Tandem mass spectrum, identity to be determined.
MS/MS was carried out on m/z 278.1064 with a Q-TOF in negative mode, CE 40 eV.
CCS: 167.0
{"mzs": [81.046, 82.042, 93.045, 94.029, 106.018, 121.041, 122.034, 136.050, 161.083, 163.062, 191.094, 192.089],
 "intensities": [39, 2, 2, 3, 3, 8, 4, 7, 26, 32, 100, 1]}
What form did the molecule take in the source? [M-H]-
Give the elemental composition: C12H17N5OS
Proposed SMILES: CCc1nsc(NC2CCOC2c2cnn(C)c2)n1
Assigned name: rac-3-ethyl-N-[(2R,3S)-2-(1-methyl-1H-pyrazol-4-yl)oxolan-3-yl]-1,2,4-thiadiazol-5-amine
